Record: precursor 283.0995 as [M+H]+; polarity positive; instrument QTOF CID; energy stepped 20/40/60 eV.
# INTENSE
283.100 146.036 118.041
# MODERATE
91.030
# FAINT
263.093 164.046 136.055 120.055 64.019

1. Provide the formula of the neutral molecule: C15H11FN4O
2. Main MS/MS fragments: 146.036 C7H4N3O+; 136.055 C8H7FN+
3. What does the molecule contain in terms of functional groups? amide; benzene ring; pyridine; imidazole; aryl fluoride
4. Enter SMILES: O=C(c1ccnc2nc[nH]c12)N1CCc2ccc(F)cc21
